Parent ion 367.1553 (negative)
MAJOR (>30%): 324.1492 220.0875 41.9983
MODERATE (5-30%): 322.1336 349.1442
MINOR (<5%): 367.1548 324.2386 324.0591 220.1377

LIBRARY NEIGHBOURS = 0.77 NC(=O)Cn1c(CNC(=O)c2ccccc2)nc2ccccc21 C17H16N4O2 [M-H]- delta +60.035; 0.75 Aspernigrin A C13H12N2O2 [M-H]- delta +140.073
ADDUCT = [M-H]-
NEUTRAL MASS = 368.1637
CANDIDATE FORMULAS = C23H28S2 (-1.8 ppm), C15H21F5N4O (-2.7 ppm), C23H20N4O (-3.1 ppm), C20H29FOS2 (-4.9 ppm); 35 CHNOPSFCl formulas within 5 ppm
FORMULA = C23H20N4O
PRECURSOR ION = C23H19N4O-
NEUTRAL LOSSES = CHNO (isocyanic acid) to 324.1492
DIAGNOSTIC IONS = 41.9983 = cyanate
CLASS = Quinolines and derivatives / Quinoline carboxamides
SMILES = Cc1ccc(Nc2c(C(N)=O)cnc3cc(-c4ccncc4)ccc23)cc1C
NAME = cFMS Receptor Inhibitor II
INSTRUMENT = Orbitrap ID-X
COLLISION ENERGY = NCE 45
